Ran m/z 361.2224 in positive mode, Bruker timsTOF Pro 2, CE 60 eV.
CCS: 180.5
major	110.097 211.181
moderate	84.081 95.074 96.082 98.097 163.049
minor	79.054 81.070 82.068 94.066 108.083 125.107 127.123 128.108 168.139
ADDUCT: [M+NH4]+
FORMULA: C19H25N3O3
NAME: 3-(2-hydroxyethyl)-2-{1-oxa-9-azaspiro[5.5]undecan-9-yl}-3,4-dihydroquinazolin-4-one
SMILES: O=c1c2ccccc2nc(N2CCC3(CCCCO3)CC2)n1CCO
